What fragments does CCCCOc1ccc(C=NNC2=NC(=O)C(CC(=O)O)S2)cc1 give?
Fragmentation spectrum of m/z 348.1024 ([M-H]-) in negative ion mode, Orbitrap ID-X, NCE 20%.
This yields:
#  Mass  I(rel)  ion
1  304.1119  100  C15H18N3O2S-
2  348.1020  70  C16H18N3O4S-
3  57.9752  64  CNS-
4  245.1289  42
5  250.1013  42  C12H16N3OS-
6  70.0293  27
7  270.1243  22  C15H16N3O2-
8  216.1136  13  C12H14N3O-
9  130.9804  4  C4H3O3S-
10  86.9905  4  C3H3OS-
11  114.0192  2
